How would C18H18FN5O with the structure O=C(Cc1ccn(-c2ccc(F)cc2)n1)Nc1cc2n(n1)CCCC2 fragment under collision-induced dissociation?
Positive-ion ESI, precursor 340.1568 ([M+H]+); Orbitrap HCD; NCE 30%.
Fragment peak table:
138.1026/100 "C7H12N3+"
175.0668/12 "C10H8FN2+"
203.0618/3 "C11H8FN2O+"
322.1467/3 "C18H17FN5+"
340.1571/2 "C18H19FN5O+"
